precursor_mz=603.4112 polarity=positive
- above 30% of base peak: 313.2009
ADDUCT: [2M+Na]+
FORMULA: C16H26N4O
FRAGMENTS: 313.2009 C16H26N4NaO+
RDBE: 6
INSTRUMENT: Bruker timsTOF Pro 2
COLLISION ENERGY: 20 eV
CCS: 237.2
